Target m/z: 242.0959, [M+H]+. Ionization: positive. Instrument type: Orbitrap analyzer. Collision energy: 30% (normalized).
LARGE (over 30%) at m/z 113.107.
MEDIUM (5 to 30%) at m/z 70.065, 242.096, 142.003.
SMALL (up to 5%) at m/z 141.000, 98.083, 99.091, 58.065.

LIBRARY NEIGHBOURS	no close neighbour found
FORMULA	C10H15N3O2S
GROUPS	carboxylic acid; tertiary amine; piperazine; thiazole
SMILES	C1CN(C)CCN1Cc1nc(C(=O)O)cs1
